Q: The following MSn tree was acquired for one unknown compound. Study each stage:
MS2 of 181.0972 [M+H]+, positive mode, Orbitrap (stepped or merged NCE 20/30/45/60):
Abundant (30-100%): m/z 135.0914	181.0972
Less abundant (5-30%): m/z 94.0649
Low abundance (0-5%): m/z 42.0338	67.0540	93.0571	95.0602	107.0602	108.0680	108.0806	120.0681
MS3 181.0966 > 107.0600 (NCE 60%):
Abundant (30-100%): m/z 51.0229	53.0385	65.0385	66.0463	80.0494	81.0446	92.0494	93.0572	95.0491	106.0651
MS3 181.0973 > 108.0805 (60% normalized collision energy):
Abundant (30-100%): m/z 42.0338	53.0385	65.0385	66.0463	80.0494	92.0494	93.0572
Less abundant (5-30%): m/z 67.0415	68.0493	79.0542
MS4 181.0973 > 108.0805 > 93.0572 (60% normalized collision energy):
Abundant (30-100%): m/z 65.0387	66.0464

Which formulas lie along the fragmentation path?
C9H13N2O2+ -(C3H6O2)-> C6H7N2+
C9H13N2O2+ -(C2H3NO2)-> C7H10N+ -(CH3)-> C6H7N+
{"formula": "C9H12N2O2", "smiles": "Cn1cc2c(n1)CCCC2C(=O)O"}
